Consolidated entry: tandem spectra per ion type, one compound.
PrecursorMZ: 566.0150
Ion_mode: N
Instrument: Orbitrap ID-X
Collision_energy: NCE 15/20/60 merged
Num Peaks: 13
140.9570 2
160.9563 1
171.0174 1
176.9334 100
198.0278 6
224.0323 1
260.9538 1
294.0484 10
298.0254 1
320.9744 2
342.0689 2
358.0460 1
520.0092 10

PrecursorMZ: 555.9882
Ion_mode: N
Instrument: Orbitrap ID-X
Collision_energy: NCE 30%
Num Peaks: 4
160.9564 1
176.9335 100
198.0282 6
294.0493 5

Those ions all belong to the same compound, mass 521.0168 from 566.0150 as [M+HCOO]-, 521.0188 from 555.9882 as [M+Cl]-.
Question: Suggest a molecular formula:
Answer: C20H16Cl2F3N3O4S
Question: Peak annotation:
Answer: from the [M+HCOO]- precursor, 176.9334 C6H3Cl2S-
Question: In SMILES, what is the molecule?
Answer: OCC1OC(Sc2ccc(Cl)c(Cl)c2)C(O)C(n2cc(-c3cc(F)c(F)c(F)c3)nn2)C1O
